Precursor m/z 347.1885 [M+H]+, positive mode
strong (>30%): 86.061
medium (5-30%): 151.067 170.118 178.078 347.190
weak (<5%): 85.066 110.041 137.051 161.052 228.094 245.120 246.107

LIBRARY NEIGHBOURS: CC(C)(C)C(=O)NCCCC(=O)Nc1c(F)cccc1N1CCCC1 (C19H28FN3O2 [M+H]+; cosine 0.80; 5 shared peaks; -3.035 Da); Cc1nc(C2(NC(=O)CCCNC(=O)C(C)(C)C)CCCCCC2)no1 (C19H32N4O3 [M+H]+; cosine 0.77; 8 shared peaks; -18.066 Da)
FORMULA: C18H23FN4O2
FRAGMENTS: 246.107 C13H13FN3O+; 245.120 C13H14FN4+; 178.078 C9H9FN3+; 170.118 C9H16NO2+; 86.061 C4H8NO+
RDBE: 9
SMILES: n1cccn1-c1ccc(F)cc1NC(=O)CCCNC(=O)C(C)(C)C
INSTRUMENT: Bruker timsTOF Pro 2
COLLISION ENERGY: stepped 20/40/60 eV
CCS: 183.4
